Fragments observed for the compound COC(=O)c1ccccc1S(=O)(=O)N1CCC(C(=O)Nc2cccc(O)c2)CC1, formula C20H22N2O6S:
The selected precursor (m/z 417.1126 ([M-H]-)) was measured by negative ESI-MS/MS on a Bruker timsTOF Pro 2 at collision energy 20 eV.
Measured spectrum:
dominant (above 30% of base peak)	181.9918 [C7H4NO3S-] 373.1234 [C19H21N2O4S-] 417.1134 [C20H21N2O6S-]
intermediate (5-30%)	141.0020 [C6H5O2S-] 156.0127 [C6H6NO2S-] 199.0067 [C8H7O4S-]
minor (below 5%)	122.0613 [C7H8NO-]
Collision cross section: 195.4
